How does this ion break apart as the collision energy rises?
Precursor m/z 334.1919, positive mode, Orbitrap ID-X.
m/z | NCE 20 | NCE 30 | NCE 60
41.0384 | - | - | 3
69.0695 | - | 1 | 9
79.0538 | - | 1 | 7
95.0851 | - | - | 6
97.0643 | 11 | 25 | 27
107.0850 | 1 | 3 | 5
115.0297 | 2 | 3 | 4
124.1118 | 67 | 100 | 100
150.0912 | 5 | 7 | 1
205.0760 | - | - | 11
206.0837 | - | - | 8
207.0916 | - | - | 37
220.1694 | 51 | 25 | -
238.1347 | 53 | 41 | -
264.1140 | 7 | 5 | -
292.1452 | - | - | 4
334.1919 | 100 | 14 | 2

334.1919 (C18H25FN3O2+) rules the low-energy spectrum, and 124.1118 (C8H14N+) rules the high-energy one.
adduct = [M+H]+
fragments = 238.1347 C12H17FN3O+; 220.1694 C14H22NO+; 124.1118 C8H14N+; 97.0643 C6H9O+
formula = C18H24FN3O2
smiles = CC1(C)CC1C(=O)N1CC2CCCC2(COc2ncc(F)cn2)C1
